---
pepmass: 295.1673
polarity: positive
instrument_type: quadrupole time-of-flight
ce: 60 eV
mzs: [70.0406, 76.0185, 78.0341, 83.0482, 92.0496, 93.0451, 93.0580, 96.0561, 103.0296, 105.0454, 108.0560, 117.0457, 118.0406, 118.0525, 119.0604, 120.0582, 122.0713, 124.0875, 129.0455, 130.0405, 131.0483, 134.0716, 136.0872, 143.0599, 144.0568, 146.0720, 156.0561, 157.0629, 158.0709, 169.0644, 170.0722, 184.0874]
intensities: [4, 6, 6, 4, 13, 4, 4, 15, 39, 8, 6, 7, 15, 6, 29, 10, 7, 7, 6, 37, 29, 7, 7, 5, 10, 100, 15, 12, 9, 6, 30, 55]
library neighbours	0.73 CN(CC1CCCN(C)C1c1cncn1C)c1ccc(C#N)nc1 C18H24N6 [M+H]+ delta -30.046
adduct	[M+H]+
formula	C16H18N6
fragments	184.0874 C11H10N3+, 146.0720 C8H8N3+, 103.0296 C6H3N2+
name	5-[3-(4-cyclopropyl-4H-1,2,4-triazol-3-yl)piperidin-1-yl]pyridine-2-carbonitrile
smiles	N#Cc1ccc(N2CCCC(c3nncn3C3CC3)C2)cn1
